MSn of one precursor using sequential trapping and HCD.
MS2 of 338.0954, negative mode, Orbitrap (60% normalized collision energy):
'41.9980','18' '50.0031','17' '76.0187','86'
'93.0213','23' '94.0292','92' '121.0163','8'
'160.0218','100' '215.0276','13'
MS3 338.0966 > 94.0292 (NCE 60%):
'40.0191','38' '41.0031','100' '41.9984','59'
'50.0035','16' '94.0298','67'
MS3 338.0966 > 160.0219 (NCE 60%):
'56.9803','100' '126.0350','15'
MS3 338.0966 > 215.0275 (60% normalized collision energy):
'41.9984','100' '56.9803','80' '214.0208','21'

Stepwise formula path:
C18H16N3O2S- -(C13H12N2OS)-> C5H4NO-
C18H16N3O2S- -(C9H10N2O2)-> C9H6NS-
C18H16N3O2S- -(C7H9NO)-> C11H7N2OS-
Adduct	[M-H]-
Formula	C18H17N3O2S
Smiles	CCOc1ccc(C(=O)NCc2cncc(-c3cccs3)c2)cn1
